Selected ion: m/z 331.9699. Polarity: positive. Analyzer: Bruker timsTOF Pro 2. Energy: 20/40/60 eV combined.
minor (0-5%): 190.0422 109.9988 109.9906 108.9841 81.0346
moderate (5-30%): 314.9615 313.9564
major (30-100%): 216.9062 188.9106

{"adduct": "[M+H]+", "neutral_losses": "H2O (water) to 313.9564", "formula": "C12H11BrClNO3", "rdbe": "7", "smiles": "Clc1cc(Br)ccc1C(=O)NC1CC(C(=O)O)C1"}
